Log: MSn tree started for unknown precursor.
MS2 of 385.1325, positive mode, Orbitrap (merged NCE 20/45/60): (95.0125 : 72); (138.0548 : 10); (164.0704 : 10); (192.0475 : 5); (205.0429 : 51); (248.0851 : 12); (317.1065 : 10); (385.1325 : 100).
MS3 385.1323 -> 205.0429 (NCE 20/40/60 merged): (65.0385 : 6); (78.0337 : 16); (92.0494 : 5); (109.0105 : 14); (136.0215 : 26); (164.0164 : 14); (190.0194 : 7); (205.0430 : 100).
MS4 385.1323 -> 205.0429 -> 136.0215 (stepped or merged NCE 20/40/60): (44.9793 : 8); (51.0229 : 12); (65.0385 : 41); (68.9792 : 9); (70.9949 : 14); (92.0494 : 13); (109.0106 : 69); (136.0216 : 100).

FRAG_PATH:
C19H21N4O3S+ -(C9H12N2O2)-> C10H9N2OS+
Question: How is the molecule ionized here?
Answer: [M+H]+
Question: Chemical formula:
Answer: C19H20N4O3S
Question: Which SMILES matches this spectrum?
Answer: Cn1c(N2CCN(C(=O)c3ccco3)CC2)nc2sc3c(c2c1=O)CCC3
